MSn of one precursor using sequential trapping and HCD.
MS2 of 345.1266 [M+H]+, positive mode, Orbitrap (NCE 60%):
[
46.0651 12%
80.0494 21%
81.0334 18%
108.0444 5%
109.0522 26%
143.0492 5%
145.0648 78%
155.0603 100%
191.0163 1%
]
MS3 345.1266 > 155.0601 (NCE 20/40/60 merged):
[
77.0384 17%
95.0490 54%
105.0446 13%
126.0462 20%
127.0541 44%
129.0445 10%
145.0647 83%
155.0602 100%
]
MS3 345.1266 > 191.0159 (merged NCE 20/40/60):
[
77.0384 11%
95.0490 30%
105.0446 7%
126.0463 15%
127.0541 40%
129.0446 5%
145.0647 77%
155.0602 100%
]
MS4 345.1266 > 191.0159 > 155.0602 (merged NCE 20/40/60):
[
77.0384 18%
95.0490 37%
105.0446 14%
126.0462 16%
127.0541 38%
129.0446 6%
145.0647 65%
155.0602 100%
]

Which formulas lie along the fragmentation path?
C18H21N2O3S+ -(C8H14N2O)-> C10H7O2S+
Composition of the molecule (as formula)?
C18H20N2O3S
Candidate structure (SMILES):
CN(C)C(CNS(=O)(=O)c1ccc2ccccc2c1)c1ccco1
